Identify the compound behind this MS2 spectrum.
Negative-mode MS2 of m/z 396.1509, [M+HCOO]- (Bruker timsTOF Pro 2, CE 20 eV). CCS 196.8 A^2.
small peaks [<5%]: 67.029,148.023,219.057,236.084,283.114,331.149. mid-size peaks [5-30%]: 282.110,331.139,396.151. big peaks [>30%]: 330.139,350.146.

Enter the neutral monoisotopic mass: 351.1529
Identify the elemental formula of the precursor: C17H23FN5O3S-
Top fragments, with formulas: 350.146 C16H21FN5OS-; 330.139 C16H20N5OS-; 282.110 C13H17FN3OS-
Which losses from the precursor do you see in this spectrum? CH2O2 (formic acid from the adduct) to 350.146
Which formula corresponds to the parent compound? C16H22FN5OS
Compound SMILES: O=C(NCCn1ccnc1)NCC1CC(F)CN1Cc1cccs1
